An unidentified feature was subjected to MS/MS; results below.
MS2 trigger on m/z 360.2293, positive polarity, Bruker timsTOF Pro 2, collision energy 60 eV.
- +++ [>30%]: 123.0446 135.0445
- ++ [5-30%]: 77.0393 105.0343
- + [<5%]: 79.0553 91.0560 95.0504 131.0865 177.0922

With [M+H]+ as the ion type, we get M = 360.2293 - 1.0073 = 359.2220.
A 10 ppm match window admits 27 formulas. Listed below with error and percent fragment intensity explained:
C13H29N9OS +1.2 ppm, 100%
C20H29N3O3 +3.2 ppm, 100%
C14H30N7O2P +6.0 ppm, 100%
Candidate C20H29N3O3 preferred (+3.2 ppm, RDBE 8); candidates such as C13H29N9OS achieve the same coverage only with more heteroatom kinds.
Product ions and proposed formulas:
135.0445 C8H7O2+, loss of C12H23N3O
123.0446 C7H7O2+, loss of C13H23N3O
105.0343 C7H5O+, loss of C13H25N3O2
77.0393 C6H5+, loss of C14H25N3O3; phenyl
So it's CC(C)N1C(=O)NC2CN(Cc3ccc4c(c3)OCCCCO4)CCC21, which fits C20H29N3O3.
